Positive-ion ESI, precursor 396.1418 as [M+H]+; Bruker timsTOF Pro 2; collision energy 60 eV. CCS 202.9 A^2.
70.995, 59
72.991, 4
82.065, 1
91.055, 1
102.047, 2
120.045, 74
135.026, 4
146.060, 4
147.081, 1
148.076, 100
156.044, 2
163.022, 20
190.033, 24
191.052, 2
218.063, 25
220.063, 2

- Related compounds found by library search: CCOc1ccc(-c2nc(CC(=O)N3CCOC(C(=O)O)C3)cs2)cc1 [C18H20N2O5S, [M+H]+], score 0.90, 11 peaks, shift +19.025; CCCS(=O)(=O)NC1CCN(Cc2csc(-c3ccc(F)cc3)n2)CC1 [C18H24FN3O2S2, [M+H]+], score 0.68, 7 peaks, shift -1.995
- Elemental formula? C18H25N3O3S2
- Major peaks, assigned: 218.063 C12H12NOS+, 190.033 C10H8NOS+
- Key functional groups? tertiary amine; sulfonamide; benzene ring; piperidine; thiazole
- Assigned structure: CCOc1ccc(-c2nc(CN3CCC(NS(C)(=O)=O)CC3)cs2)cc1
